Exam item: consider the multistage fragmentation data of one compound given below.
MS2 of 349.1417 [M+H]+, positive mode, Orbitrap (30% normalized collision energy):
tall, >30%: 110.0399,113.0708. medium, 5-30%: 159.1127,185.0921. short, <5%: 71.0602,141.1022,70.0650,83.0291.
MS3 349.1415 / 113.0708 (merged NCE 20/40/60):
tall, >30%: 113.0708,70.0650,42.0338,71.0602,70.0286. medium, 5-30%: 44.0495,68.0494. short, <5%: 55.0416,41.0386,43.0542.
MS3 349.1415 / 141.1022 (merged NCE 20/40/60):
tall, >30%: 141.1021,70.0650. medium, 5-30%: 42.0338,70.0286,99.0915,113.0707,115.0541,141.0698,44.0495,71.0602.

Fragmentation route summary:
C15H18FN6O3+, minus C10H9FN4O2 gives C5H9N2O+
C15H18FN6O3+, minus C8H5FN4O2 gives C7H13N2O+
Formula: C15H17FN6O3
Smiles: CCOC(=O)N1CCN(C(=O)c2nnn(-c3ccc(F)cc3)n2)CC1
